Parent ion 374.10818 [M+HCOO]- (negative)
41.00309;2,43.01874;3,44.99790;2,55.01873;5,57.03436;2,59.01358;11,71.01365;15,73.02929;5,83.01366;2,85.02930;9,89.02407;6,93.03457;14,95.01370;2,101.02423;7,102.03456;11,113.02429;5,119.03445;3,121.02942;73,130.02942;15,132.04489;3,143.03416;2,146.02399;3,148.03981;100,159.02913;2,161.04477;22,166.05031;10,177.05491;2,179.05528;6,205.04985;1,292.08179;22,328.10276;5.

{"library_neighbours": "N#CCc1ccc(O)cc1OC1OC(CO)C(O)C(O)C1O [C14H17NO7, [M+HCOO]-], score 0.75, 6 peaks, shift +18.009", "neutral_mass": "329.1111", "candidate_formulas": "C13H22F3NOS2 (+1.5 ppm), C14H19NO8 (-3.3 ppm), C12H18F3NO6 (+4.1 ppm); 29 CHNOPSFCl formulas within 5 ppm", "formula": "C14H19NO8", "diagnostic_ions": "59.01358 = acetate or sugar cross-ring ion", "class": "Organooxygen compounds", "np_class": "Amino acids and Peptides; Amino acid glycosides; Cyanogenic glycosides", "smiles": "OCC1OC(OC2C(=CC#N)C=CC(O)C2O)C(O)C(O)C1O", "name": "Lithospermoside", "reported_from": "Semiaquilegia adoxoides, Purshia mexicana and others", "instrument": "Orbitrap ID-X, MSn scans merged into one pseudo-MS2", "collision_energy": "merged NCE 15/20/40/60"}
